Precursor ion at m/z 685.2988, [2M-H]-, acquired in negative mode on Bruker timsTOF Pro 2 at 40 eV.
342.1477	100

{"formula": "C18H21N3O4", "fragments": "342.1477 C18H20N3O4-", "rdbe": "10", "smiles": "Cc1ccc(C(C)NC(=O)NC(C)c2ccc3c(c2)NC(=O)CO3)o1"}
